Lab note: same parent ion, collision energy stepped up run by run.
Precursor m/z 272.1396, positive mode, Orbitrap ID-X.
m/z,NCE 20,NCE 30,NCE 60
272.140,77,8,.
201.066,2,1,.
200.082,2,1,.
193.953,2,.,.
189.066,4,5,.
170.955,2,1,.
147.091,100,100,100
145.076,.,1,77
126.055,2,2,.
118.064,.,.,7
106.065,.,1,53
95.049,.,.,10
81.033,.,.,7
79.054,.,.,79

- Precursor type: [M+H]+
- Main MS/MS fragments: 147.091 C9H11N2+, 145.076 C9H9N2+, 106.065 C7H8N+
- Provide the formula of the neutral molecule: C15H17N3O2
- Structure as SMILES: Cc1ncc2c(n1)CCCC2NC(=O)Cc1ccco1
